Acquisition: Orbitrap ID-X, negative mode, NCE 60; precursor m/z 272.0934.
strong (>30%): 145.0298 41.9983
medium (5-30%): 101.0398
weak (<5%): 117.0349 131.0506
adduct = [M-H]-
neutral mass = 273.1001
candidate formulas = C8H15N7O2S (-0.4 ppm), C9H21Cl2N3O2 (-1.5 ppm), C15H15NO4 (+2.1 ppm), C12H16FNO5 (-2.1 ppm), C8H12F5N5 (-2.2 ppm); 11 CHNOPSFCl formulas within 5 ppm
formula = C15H15NO4
precursor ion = C15H14NO4-
fragments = 145.0298 C9H5O2-, 101.0398 C8H5-, 41.9983 CNO-
smiles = c12ccccc1c(=O)cc(C(=O)NCC1(O)CCC1)o2
